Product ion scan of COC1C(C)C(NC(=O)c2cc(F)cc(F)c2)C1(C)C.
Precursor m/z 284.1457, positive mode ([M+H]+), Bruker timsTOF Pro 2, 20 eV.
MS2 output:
mz: [284.147, 252.120, 158.041, 141.015, 127.112, 95.086, 93.070]
i: [20, 24, 4, 32, 29, 100, 3]
ann: ["C15H20F2NO2+", "C14H16F2NO+", "C7H6F2NO+", "C7H3F2O+", "C8H15O+", "C7H11+", "C7H9+"]
CCS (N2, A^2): 166.0
